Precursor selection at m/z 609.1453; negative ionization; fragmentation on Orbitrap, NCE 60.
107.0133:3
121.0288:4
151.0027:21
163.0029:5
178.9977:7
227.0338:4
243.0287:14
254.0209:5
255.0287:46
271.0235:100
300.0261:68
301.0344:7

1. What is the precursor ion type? [M-H]-
2. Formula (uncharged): C27H30O16
3. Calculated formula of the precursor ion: C27H29O16-
4. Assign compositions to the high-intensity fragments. 301.0344 C15H9O7-; 300.0261 C15H8O7-; 271.0235 C14H7O6-; 255.0287 C14H7O5-; 151.0027 C7H3O4-
5. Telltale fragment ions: 151.0027 = flavonoid A-ring RDA ion (1,3A-)
6. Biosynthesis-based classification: Shikimates and Phenylpropanoids / Flavonoids
7. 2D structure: CC1OC(OCC2OC(Oc3c(-c4ccc(O)c(O)c4)oc4cc(O)cc(O)c4c3=O)C(O)C(O)C2O)C(O)C(O)C1O
8. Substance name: RUTIN
9. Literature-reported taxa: Hypericum perforatum, Styphnolobium japonicum, Vitis vinifera and others
